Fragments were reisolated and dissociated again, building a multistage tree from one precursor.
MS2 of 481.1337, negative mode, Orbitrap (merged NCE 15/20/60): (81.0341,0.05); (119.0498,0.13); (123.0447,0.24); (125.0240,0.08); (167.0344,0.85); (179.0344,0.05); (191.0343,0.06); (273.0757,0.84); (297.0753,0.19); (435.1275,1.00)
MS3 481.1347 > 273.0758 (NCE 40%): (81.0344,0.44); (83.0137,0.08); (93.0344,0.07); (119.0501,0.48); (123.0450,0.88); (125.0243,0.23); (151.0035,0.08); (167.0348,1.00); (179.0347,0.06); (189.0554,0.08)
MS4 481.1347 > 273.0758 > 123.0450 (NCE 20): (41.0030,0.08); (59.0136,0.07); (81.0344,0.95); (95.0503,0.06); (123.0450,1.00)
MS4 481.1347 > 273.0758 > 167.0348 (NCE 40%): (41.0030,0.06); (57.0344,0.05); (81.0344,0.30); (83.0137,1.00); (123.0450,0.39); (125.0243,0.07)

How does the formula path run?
C22H25O12- -(C7H12O7)-> C15H13O5- -(C8H6O3)-> C7H7O2-
C22H25O12- -(C7H12O7)-> C15H13O5- -(C7H6O)-> C8H7O4-
ADDUCT	[M+HCOO]-
FORMULA	C21H24O10
CLASS	Flavonoids / Flavonoid glycosides
SMILES	Oc1cc(OC2OC(CO)C(O)C(O)C2O)cc(O)c1C(=O)CCc1ccc(O)cc1
NAME	Trilobatin
